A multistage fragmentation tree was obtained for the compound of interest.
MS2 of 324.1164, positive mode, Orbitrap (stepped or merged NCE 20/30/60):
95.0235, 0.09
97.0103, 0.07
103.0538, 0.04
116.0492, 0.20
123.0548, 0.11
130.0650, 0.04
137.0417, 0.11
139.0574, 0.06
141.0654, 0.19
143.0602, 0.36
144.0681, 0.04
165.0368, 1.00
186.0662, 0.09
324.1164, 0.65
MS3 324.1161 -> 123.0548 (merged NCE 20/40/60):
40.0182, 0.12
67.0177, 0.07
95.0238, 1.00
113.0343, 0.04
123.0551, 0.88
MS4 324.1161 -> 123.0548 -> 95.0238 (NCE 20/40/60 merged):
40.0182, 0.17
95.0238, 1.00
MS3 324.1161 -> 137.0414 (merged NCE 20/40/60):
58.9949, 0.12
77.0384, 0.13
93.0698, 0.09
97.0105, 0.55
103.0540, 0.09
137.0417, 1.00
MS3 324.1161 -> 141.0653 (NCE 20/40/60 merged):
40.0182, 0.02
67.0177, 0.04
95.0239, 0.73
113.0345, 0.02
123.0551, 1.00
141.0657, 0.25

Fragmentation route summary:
C18H18N3OS+ -(C10H9N3O)-> C8H9S+
{"adduct": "[M+H]+", "formula": "C18H17N3OS", "smiles": "N(N=Cc1c[nH]c2ccccc12)C(=O)c1csc2c1CCCC2"}
